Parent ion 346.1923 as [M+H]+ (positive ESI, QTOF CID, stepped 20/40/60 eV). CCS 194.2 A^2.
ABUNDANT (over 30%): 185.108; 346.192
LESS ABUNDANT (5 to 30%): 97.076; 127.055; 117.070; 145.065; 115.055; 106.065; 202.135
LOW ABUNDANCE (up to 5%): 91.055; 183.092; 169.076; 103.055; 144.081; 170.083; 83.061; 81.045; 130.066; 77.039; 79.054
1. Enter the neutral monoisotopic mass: 345.1841
2. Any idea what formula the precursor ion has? C22H24N3O+
3. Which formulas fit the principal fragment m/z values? 185.108 C12H13N2+; 145.065 C10H9O+; 127.055 C10H7+; 117.070 C9H9+; 97.076 C5H9N2+
4. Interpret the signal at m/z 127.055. C10H7+
5. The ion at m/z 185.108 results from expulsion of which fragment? C10H11NO
6. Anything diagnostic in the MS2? 91.055 = benzyl/tropylium
7. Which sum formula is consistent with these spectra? C22H23N3O
8. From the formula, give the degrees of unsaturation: 13
9. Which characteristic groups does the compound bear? amide; benzene ring; imidazole
10. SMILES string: Cn1ccnc1CC(NC(=O)C1CC1c1ccccc1)c1ccccc1
